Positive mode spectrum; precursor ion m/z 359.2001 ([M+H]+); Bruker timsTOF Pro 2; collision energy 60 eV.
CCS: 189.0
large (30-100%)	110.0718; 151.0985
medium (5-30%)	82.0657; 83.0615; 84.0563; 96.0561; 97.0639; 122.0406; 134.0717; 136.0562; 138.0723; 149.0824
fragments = 138.0723 C8H9FN+; 110.0718 C5H8N3+; 84.0563 C3H6N3+
formula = C18H23FN6O
name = 1-{3,7-dimethyl-5H,6H,7H,8H-[1,2,4]triazolo[4,3-a]pyrazine-6-carbonyl}-4-(2-fluorophenyl)piperazine
smiles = Cc1nnc2n1CC(C(=O)N1CCN(c3ccccc3F)CC1)N(C)C2
